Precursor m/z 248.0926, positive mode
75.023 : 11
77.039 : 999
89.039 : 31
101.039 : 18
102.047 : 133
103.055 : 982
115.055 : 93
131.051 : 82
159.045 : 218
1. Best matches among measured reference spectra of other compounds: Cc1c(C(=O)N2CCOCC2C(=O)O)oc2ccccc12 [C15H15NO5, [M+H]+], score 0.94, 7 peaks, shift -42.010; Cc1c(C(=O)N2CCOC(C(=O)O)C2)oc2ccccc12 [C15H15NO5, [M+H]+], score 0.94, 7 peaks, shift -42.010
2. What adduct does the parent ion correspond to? [M+H]+
3. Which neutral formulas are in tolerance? C13H13NO4 (+3.5 ppm), C11H15F2NOS (+4.4 ppm), C7H14N5O3P (+7.7 ppm); 14 CHNOPSFCl formulas within 10 ppm
4. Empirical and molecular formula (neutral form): C13H13NO4
5. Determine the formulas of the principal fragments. 159.045 C10H7O2+; 103.055 C8H7+; 77.039 C6H5+
6. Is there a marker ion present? 77.039 = phenyl
7. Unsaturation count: 8
8. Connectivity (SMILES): Cc1c(C(=O)NC(C)C(=O)O)oc2ccccc12
9. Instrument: Bruker timsTOF Pro 2
10. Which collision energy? 60 eV
